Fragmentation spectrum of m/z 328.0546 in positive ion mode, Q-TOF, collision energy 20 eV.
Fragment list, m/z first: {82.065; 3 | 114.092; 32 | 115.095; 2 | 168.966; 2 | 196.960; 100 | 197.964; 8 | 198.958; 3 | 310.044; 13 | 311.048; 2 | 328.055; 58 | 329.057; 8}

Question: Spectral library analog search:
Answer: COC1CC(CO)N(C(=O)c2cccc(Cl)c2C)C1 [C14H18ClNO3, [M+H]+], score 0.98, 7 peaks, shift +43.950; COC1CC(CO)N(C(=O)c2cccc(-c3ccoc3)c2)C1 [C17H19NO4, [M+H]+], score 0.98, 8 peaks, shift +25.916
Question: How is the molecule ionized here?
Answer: [M+H]+
Question: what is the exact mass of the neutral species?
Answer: 327.0470
Question: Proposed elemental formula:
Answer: C14H18BrNO3
Question: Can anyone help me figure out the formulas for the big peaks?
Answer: 310.044 C14H17BrNO2+; 196.960 C8H6BrO+; 114.092 C6H12NO+
Question: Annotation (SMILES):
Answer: N1(C(=O)c2cc(Br)ccc2C)CC(OC)CC1CO
Question: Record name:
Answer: [(2S,4S)-1-(5-bromo-2-methylbenzoyl)-4-methoxypyrrolidin-2-yl]methanol
